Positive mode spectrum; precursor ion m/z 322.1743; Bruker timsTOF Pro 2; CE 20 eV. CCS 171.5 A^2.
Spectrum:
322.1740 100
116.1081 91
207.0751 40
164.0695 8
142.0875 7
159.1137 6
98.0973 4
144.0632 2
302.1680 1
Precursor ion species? [M+H]+
Elemental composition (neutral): C14H22F3N3O2
Top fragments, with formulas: 207.0751 C8H10F3N2O+; 164.0695 C9H10NO2+; 159.1137 C7H15N2O2+; 142.0875 C7H12NO2+; 116.1081 C6H14NO+
What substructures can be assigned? alcohol; secondary amine; urea; piperidine; pyrrolidine; trifluoromethyl
Suggested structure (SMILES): CC(C)C1(O)CN(C(=O)NCC23CNCC2(C(F)(F)F)C3)C1
